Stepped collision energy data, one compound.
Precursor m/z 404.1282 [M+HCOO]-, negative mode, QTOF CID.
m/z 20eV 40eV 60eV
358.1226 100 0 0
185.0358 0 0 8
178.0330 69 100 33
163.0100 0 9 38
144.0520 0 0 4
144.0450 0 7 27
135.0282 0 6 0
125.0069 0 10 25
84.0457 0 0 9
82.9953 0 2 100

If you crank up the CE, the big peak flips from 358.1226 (C18H20N3O3S-) to 82.9953 (C4H3S-).
Top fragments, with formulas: 358.1226 C18H20N3O3S-, 178.0330 C9H8NOS-, 163.0100 C8H5NOS-, 82.9953 C4H3S-
So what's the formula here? C18H21N3O3S
So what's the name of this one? N-(1-{2-[5-methyl-2-(thiophen-3-yl)-1,3-oxazol-4-yl]acetyl}azetidin-3-yl)cyclobutanecarboxamide
Candidate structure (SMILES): Cc1oc(-c2ccsc2)nc1CC(=O)N1CC(NC(=O)C2CCC2)C1
